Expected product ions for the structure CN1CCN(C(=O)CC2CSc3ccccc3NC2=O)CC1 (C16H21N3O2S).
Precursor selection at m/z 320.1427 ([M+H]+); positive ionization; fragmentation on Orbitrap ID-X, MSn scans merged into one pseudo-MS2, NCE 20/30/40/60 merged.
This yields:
+++ >30%: m/z 58.0650 [C3H8N+] 101.1071 [C5H13N2+] 192.0477 [C10H10NOS+] 220.0427 [C11H10NO2S+] 320.1426 [C16H22N3O2S+]
++ 5-30%: m/z 44.0495 [C2H6N+] 55.0178 [C3H3O+] 80.0494 [C5H6N+] 124.0214 [C6H6NS+] 130.0651 [C9H8N+] 136.0215 [C7H6NS+] 150.0371 [C8H8NS+]
